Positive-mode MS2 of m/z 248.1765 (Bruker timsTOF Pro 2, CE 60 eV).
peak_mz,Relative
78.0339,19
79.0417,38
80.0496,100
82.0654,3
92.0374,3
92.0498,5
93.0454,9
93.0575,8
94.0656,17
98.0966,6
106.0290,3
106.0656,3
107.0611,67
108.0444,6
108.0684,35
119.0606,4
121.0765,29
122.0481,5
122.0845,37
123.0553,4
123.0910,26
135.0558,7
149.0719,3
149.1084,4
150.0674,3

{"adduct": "[M+H]+", "fragments": "123.0910 C7H11N2+, 122.0845 C7H10N2+, 121.0765 C7H9N2+, 108.0684 C6H8N2+, 107.0611 C6H7N2+, 80.0496 C5H6N+, 79.0417 C5H5N+, 78.0339 C5H4N+", "formula": "C14H21N3O", "rdbe": "6", "groups": "amide; pyridine", "smiles": "C(=O)(c1ccnc(N(C)C)c1)N1CCCCCC1"}
